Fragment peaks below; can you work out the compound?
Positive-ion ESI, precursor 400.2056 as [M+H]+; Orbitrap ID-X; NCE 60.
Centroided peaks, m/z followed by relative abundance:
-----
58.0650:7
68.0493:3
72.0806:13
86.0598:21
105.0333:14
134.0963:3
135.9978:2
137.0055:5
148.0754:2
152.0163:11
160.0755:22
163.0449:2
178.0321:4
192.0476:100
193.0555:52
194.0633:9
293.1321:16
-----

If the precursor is [M+H]+, then M = 400.2056 - 1.0073 = 399.1983 Da.
With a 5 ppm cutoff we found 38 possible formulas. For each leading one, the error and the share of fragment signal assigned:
C22H29N3O2S +0.7 ppm, 100%
C19H30FN3O3S -2.2 ppm, 100%
C20H34NO3PS -3.5 ppm, 94%
C21H34ClNO2S -3.9 ppm, 94%
Equal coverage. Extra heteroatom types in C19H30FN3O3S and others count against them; C22H29N3O2S stands (+0.7 ppm, RDBE 10).
Observed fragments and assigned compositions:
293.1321 C15H21N2O2S+, loss of C7H9N
193.0555 C10H11NOS+, loss of C12H19N2O
192.0476 C10H10NOS+, loss of C12H20N2O
160.0755 C10H10NO+, loss of C12H20N2OS
86.0598 C4H8NO+, loss of C18H22N2OS
The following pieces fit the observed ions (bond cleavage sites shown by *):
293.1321 *CCN(C)C(=O)c1ccccc1SCC(=O)NC(C)C
160.0755 *CCN(C)C(=O)c1ccccc1*
86.0598 *C(=O)NC(C)C
Annotation: CC(C)NC(=O)CSc1ccccc1C(=O)N(C)CCN(C)c1ccccc1, C22H29N3O2S
